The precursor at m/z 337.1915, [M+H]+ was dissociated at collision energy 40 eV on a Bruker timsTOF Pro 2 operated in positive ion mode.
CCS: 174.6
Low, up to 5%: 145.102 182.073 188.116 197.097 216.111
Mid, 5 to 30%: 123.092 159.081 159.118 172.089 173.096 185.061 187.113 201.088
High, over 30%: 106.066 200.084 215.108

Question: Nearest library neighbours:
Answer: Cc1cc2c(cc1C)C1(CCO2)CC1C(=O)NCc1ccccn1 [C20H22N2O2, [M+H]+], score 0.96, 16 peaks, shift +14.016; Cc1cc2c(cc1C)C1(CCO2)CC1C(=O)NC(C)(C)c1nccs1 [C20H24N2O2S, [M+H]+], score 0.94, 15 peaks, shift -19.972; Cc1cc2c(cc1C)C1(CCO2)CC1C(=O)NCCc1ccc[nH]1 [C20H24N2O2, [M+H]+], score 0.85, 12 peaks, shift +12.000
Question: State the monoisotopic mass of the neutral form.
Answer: 336.1838
Question: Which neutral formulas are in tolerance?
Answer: C21H24N2O2 (+1.3 ppm), C13H25F5N2O2 (+1.8 ppm), C16H24F4N2O (+5.2 ppm), C16H30FO4P (-7.0 ppm); 32 CHNOPSFCl formulas within 10 ppm
Question: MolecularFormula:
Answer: C21H24N2O2
Question: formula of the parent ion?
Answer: C21H25N2O2+
Question: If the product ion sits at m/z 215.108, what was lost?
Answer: C7H10N2
Question: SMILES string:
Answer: Cc1cc2c(cc1C)C1(CCO2)CC1C(=O)NC(C)c1ccccn1
